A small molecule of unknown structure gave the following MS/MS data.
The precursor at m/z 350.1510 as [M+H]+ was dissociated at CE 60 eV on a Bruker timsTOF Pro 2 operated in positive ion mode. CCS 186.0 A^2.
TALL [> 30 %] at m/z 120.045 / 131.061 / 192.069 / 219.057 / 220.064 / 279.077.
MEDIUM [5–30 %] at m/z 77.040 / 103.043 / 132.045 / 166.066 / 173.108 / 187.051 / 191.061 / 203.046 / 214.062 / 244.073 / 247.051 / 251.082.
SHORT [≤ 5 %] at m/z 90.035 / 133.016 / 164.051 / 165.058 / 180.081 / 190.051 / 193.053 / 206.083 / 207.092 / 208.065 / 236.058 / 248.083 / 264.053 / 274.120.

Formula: C20H19N3O3
Smiles: COC(=O)c1ccc2c(=O)n(-c3ccccc3)c(N3CCCC3)nc2c1
